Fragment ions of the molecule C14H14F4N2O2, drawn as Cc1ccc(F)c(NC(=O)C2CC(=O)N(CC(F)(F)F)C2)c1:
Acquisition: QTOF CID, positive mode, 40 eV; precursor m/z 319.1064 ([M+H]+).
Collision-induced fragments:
112.037:999[C3H5F3N+] 92.031:353[C3H4F2N+] 125.064:275 126.072:259[C7H9FN+] 166.048:173[C6H7F3NO+] 146.042:129 208.077:118[C11H11FNO2+] 190.067:107 180.082:96[C10H11FNO+] 138.053:91[C5H7F3N+] 152.051:79 124.056:73 83.013:71[C4H3O2+] 162.072:66[C10H9FN+] 110.022:65[C3H3F3N+] 106.066:49[C7H8N+]
CCS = 170.6
